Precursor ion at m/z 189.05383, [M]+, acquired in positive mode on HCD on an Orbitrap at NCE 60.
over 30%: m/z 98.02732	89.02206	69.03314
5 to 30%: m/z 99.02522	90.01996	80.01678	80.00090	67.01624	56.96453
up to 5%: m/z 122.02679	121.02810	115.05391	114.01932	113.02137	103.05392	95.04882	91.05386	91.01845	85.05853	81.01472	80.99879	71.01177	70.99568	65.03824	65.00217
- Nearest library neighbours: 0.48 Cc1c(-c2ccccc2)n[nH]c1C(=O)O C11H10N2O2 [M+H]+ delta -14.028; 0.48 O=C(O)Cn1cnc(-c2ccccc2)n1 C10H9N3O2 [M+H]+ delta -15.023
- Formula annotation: C9H7N3O2
- Rings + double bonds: 8
